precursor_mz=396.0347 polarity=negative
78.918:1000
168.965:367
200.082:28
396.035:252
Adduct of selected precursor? [M-H]-. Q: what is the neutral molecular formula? C19H16BrN3O2. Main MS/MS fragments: 168.965 C7H6Br-; 78.918 Br-. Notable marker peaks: 78.918 = bromide. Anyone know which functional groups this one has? amide, benzene ring, aryl bromide. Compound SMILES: Cn1nc(-c2ccc(NC(=O)Cc3ccc(Br)cc3)cc2)ccc1=O. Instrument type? Orbitrap ID-X. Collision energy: NCE 20/30/60 merged.
